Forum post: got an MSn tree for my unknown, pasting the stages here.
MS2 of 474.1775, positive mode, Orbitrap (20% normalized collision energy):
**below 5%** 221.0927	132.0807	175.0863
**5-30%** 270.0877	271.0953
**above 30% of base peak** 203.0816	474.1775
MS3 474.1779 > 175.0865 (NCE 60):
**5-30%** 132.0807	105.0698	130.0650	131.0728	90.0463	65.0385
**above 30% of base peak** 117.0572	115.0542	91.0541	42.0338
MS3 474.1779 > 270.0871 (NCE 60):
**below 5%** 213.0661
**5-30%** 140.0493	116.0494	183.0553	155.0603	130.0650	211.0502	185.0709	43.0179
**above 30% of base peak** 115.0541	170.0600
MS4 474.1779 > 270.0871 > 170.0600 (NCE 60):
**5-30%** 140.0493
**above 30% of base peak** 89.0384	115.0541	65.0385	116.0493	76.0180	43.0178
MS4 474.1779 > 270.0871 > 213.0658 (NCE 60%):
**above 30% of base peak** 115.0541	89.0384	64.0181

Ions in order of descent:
C25H24N5O5+ -(C15H13N3O4)-> C10H11N2O+
C25H24N5O5+ -(C11H12N2O2)-> C14H12N3O3+ -(C3H4N2O2)-> C11H8NO+
C25H24N5O5+ -(C11H12N2O2)-> C14H12N3O3+ -(C2H3NO)-> C12H9N2O2+
Adduct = [M+H]+
Formula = C25H23N5O5
Smiles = Cc1cc(-c2cc(C(=O)NCc3cccc(C4(C)NC(=O)NC4=O)c3)c3c(C)noc3n2)c(C)o1
